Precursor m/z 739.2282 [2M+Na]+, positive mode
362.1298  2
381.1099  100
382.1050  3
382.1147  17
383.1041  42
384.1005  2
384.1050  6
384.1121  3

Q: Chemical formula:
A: C18H19ClN4O2
Q: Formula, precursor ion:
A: C36H38Cl2N8NaO4+
Q: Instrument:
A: Bruker timsTOF Pro 2
Q: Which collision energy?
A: 40 eV
Q: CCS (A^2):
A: 262.0
